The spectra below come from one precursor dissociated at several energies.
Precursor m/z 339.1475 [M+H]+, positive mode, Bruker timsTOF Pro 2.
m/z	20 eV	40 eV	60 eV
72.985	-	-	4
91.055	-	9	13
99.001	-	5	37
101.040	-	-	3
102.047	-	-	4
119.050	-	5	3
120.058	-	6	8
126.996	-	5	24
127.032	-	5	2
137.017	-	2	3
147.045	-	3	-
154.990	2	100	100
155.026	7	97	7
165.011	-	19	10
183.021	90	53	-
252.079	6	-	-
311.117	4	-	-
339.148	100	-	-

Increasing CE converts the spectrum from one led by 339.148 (C17H24ClN2O3+) to one led by 154.990 (C7H4ClO2+).
Exercise: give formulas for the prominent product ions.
183.021 C9H8ClO2+, 165.011 C9H6ClO+, 155.026 C8H8ClO+, 154.990 C7H4ClO2+, 126.996 C6H4ClO+, 99.001 C5H4Cl+, 91.055 C7H7+
Give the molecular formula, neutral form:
C17H23ClN2O3
Structure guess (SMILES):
CCOc1cc(Cl)ccc1C(=O)N1CCC(N2CCOCC2)C1
